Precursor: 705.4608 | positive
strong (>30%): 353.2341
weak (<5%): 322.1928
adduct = [2M+H]+
formula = C21H28N4O
fragments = 353.2341 C21H29N4O+
smiles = CNCc1ccc(CNC(=O)c2ccc(N3CCC(C)CC3)nc2)cc1
instrument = Bruker timsTOF Pro 2
collision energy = 20 eV
ccs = 273.5
